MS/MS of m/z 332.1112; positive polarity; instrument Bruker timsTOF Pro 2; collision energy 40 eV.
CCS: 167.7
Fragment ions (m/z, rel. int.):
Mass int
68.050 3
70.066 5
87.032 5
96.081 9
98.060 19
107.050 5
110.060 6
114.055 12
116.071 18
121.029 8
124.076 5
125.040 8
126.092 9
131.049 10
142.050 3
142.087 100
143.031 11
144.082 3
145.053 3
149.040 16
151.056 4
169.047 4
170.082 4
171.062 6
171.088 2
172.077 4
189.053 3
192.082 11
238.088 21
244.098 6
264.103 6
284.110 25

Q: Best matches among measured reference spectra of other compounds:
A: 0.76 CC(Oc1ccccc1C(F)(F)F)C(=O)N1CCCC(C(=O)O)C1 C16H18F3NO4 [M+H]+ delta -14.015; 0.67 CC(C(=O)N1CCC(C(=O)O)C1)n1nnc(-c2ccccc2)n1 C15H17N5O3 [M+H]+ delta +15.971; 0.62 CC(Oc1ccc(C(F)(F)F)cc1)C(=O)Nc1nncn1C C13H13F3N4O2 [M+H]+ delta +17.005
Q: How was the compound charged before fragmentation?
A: [M+H]+
Q: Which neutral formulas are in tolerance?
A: C15H16F3NO4 (+2.4 ppm), C13H13N7O4 (+3.1 ppm), C14H22NO4PS (+9.7 ppm); 65 CHNOPSFCl formulas within 10 ppm
Q: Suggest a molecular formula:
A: C15H16F3NO4
Q: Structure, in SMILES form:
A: CC(Oc1ccccc1C(F)(F)F)C(=O)N1CCC(C(=O)O)C1
Q: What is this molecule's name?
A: 1-{2-[2-(trifluoromethyl)phenoxy]propanoyl}pyrrolidine-3-carboxylic acid
